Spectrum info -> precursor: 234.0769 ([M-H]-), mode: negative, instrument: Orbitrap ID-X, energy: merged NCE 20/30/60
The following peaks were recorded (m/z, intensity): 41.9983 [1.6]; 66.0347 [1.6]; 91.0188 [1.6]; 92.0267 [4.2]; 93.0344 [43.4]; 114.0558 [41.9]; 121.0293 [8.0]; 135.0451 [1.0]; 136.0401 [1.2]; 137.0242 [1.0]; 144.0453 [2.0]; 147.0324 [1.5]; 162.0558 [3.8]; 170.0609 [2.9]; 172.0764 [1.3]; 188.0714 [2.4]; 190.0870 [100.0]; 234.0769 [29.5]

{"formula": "C12H13NO4", "smiles": "O=C(O)C1CCCN1C(=O)c1ccccc1O", "name": "1-(2-hydroxybenzoyl)pyrrolidine-2-carboxylic acid"}
